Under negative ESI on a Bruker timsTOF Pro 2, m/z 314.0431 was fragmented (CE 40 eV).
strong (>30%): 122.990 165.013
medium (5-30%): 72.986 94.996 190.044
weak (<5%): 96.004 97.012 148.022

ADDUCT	[M-H]-
FORMULA	C15H13N3OS2
SMILES	O=C(Cc1cccs1)Nc1nnc(Cc2ccccc2)s1
